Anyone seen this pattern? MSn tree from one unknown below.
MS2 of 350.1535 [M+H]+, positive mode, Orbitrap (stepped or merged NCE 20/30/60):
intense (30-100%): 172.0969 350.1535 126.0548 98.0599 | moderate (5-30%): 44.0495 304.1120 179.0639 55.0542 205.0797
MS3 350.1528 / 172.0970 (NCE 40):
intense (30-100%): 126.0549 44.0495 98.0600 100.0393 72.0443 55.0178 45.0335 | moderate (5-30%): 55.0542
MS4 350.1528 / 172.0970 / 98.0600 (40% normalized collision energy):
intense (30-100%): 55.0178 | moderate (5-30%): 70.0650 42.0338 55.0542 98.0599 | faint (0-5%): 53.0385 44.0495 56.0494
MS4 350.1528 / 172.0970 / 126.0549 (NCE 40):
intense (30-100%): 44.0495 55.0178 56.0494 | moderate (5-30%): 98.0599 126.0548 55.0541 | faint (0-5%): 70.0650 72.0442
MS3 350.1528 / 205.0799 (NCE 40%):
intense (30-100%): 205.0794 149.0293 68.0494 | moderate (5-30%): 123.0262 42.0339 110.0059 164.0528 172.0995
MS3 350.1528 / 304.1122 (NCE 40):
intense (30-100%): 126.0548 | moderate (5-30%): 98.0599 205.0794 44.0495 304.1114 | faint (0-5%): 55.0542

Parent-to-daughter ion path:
C17H24N3O3S+, minus C9H10N2S gives C8H14NO3+, minus C3H6O2 gives C5H8NO+
C17H24N3O3S+, minus C9H10N2S gives C8H14NO3+, minus C2H6O gives C6H8NO2+
C17H24N3O3S+, minus C6H11NO3 gives C11H13N2S+
C17H24N3O3S+, minus C2H6O gives C15H18N3O2S+
- State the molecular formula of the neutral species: C17H23N3O3S
- Deduced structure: CCOC(=O)CCC(=O)NCCn1nc(C)c(-c2ccsc2)c1C
